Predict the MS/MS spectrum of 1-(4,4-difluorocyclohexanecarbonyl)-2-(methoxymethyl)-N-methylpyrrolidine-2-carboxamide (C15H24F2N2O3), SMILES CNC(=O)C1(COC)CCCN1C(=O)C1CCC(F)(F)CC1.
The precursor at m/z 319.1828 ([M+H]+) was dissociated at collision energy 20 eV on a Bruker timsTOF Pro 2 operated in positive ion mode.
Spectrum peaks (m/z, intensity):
114.092 100
173.129 6
260.146 92
287.157 56
288.141 38
319.183 8
CCS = 172.8
